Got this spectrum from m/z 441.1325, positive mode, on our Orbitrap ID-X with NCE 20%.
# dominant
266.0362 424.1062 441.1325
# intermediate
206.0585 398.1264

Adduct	[M+H]+
Candidate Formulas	C22H21ClN4O4 (+0.2 ppm), C15H18ClF5N8 (-2.5 ppm), C16H22F6O7 (-4.0 ppm); 142 CHNOPSFCl formulas within 5 ppm
Formula	C22H21ClN4O4
Fragments	424.1062 C22H19ClN3O4+; 398.1264 C21H21ClN3O3+; 266.0362 C16H9ClNO+
Rdbe	14
Smiles	c1cc(Cl)ccc1-c1cc(C(=O)NC(CCCNC(N)=O)C(=O)O)c2ccccc2n1
Name	EiM08-22269
